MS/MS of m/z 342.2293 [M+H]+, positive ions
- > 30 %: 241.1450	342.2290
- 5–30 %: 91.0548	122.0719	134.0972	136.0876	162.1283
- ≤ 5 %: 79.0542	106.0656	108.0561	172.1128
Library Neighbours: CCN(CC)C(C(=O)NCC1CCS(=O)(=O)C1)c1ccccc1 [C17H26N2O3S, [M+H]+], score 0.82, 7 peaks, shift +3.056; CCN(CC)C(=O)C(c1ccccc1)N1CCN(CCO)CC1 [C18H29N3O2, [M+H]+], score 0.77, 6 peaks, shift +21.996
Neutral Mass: 341.2216
Candidate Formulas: C11H29ClFN9 (+0.5 ppm), C19H27N5O (+1.4 ppm), C15H32FNO6 (+1.9 ppm), C19H35NS2 (+2.7 ppm), C12H32N5O4P (+8.3 ppm); 19 CHNOPSFCl formulas within 10 ppm
Formula: C19H27N5O
Fragments: 241.1450 C14H17N4+, 162.1283 C11H16N+, 136.0876 C7H10N3+, 134.0972 C9H12N+, 91.0548 C7H7+
Smiles: CCN(CC)C(=O)C(c1ccccc1)N1CCC(c2nnc[nH]2)CC1
Instrument: Bruker timsTOF Pro 2
Collision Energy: stepped 20/40/60 eV
Ccs: 184.2
